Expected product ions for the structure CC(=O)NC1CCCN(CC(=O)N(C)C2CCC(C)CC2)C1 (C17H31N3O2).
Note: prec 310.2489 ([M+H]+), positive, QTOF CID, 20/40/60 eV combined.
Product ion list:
68.050 | 2% (C4H6N+)
81.057 | 3% (C5H7N+)
84.081 | 15% (C5H10N+)
94.065 | 2% (C6H8N+)
96.081 | 97% (C6H10N+)
114.092 | 3% (C6H12NO+)
126.092 | 17% (C7H12NO+)
155.118 | 100% (C8H15N2O+)
251.212 | 3% (C15H27N2O+)
310.249 | 88% (C17H32N3O2+)
